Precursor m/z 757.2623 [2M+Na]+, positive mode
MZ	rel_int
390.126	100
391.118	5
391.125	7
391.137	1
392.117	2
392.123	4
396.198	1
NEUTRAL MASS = 367.1354
FORMULA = C20H21N3O2S
PRECURSOR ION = C40H42N6NaO4S2+
INSTRUMENT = Bruker timsTOF Pro 2
COLLISION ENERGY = 20 eV
CCS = 274.8
